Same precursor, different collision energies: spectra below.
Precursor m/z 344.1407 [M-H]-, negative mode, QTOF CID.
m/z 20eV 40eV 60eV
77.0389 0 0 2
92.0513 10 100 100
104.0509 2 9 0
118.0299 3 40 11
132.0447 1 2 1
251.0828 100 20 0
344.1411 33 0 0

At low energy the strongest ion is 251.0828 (C15H11N2O2-), but at high energy 92.0513 (C6H6N-) outgrows it.
Formula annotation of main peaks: 251.0828 C15H11N2O2-; 118.0299 C7H4NO-; 92.0513 C6H6N-
What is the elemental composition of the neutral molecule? C21H19N3O2
Output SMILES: O=C(Cc1cccnc1)Nc1cccc(C(=O)NCc2ccccc2)c1
